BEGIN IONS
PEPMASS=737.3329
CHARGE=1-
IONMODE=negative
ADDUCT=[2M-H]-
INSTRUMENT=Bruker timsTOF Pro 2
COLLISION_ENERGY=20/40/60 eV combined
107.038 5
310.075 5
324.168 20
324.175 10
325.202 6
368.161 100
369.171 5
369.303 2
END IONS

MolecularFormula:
C20H23N3O4
What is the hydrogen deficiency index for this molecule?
11
